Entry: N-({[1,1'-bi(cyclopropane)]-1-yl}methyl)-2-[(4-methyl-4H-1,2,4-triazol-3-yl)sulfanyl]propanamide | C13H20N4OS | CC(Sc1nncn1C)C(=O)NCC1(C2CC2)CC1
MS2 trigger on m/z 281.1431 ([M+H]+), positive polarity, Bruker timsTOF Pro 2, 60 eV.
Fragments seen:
30-100%: [116.0279,77.0387,67.0545,142.0438,84.0554,95.0856,91.0550]
5-30%: [93.0701,79.0547,65.0391,94.0650,80.0501,82.0648,81.0575,80.0629,96.0811]
